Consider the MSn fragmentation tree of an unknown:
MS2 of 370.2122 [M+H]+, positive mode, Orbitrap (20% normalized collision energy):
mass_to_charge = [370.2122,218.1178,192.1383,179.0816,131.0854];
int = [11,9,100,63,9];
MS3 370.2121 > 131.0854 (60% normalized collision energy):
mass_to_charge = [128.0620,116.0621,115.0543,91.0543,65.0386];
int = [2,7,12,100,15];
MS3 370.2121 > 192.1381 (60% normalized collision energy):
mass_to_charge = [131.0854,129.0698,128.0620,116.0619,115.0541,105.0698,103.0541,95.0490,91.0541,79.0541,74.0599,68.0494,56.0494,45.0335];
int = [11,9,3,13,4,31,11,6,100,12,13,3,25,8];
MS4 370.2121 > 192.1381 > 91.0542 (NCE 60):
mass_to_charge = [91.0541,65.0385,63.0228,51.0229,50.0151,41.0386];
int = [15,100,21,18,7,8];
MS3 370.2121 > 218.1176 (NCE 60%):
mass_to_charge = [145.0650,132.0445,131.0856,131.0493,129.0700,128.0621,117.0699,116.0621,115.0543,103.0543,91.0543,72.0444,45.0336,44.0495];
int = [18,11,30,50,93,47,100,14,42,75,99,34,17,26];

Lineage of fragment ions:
C21H28N3O3+ -(C11H17N3O3)-> C10H11+
C21H28N3O3+ -(C9H10N2O2)-> C12H18NO+ -(C5H11NO)-> C7H7+
C21H28N3O3+ -(C8H12N2O)-> C13H16NO2+
What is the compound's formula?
C21H27N3O3
Write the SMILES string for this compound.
c12onc(CNC(=O)N3CCOC(CCc4ccccc4)C3)c1CCCC2
